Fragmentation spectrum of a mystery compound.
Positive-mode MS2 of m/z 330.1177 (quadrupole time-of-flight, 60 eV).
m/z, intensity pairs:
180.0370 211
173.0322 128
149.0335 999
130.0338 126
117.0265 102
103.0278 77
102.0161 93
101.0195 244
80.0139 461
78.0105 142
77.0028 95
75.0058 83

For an [M+H]+ ion, the uncharged species has mass 330.1177 - 1.0073 = 329.1104 Da.
Candidates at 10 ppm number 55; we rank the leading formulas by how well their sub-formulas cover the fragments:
C14H18F2N3O2P -0.1 ppm, 100%
C13H14F3N5O2 +1.4 ppm, 100%
C16H13F2N5O +4.9 ppm, 100%
C13H17F2N5OS -5.4 ppm, 100%
C10H15N7O6 +6.2 ppm, 95%
Candidates C13H14F3N5O2 and C16H13F2N5O explain the spectrum equally; C13H14F3N5O2 is correct (+1.4 ppm, RDBE 8).
Proposed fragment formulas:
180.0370 C8H4F2N3+, loss of C5H11FN2O2
149.0335 C7H5N2O2+, loss of C6H10F3N3
103.0278 C6H3N2+, loss of C7H12F3N3O2
Spectrum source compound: n1oc(Cn2ccc(C(F)(F)F)n2)cc1C(=O)N1CCC(N)C1, C13H14F3N5O2.
